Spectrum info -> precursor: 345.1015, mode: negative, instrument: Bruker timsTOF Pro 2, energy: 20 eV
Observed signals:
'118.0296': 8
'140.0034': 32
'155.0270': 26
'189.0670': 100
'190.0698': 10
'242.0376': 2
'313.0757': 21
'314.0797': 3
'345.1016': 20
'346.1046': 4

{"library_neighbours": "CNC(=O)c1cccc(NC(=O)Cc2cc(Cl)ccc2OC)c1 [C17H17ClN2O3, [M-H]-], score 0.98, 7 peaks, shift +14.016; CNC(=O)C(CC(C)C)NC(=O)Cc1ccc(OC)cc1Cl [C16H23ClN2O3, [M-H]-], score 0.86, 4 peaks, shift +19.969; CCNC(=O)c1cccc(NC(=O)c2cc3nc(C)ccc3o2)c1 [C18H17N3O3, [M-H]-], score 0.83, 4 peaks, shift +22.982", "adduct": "[M-H]-", "candidate_formulas": "C18H19ClN2O3 (+1.0 ppm), C19H14F4N2 (-1.5 ppm), C14H17F3N4OS (+3.6 ppm), C13H25ClFO5P (-7.0 ppm), C16H18ClF3N2O (+8.1 ppm); 87 CHNOPSFCl formulas within 10 ppm", "formula": "C18H19ClN2O3", "precursor_ion": "C18H18ClN2O3-", "fragments": "189.0670 C10H9N2O2-, 155.0270 C8H8ClO-, 140.0034 C7H5ClO-", "groups": "amide, methoxy, benzene ring, aryl chloride", "smiles": "CCNC(=O)c1cccc(NC(=O)Cc2cc(Cl)ccc2OC)c1"}
